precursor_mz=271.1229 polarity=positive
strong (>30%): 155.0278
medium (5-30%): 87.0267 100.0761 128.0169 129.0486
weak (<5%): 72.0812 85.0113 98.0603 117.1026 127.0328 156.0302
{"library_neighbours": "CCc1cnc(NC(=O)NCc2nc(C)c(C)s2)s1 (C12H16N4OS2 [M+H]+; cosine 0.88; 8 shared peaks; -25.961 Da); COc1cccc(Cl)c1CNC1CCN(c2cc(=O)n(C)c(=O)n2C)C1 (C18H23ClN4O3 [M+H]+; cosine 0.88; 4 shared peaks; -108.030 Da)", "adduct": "[M+H]+", "neutral_mass": "270.1150", "formula": "C11H18N4O2S", "smiles": "Cc1nc(NC(=O)NCC(C)(C)C(N)=O)sc1C", "instrument": "Bruker timsTOF Pro 2", "collision_energy": "40 eV", "ccs": "161.0"}
